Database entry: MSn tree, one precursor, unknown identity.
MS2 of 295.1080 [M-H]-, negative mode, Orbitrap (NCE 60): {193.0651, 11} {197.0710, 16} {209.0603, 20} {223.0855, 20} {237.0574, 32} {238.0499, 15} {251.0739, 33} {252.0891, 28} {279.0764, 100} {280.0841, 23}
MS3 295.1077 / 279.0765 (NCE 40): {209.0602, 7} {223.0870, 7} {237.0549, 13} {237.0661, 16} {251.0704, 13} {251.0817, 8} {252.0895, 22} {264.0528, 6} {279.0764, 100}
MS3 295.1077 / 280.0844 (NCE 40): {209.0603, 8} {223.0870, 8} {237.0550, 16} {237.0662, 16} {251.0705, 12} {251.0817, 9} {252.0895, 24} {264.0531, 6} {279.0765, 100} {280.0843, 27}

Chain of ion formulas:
C17H15N2O3-, minus CH4 gives C16H11N2O3-
C17H15N2O3-, minus CH3 gives C16H12N2O3-
formula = C17H16N2O3
class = Pyrazoles
smiles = COc1ccc(-c2c(-c3ccc(O)cc3O)n[nH]c2C)cc1
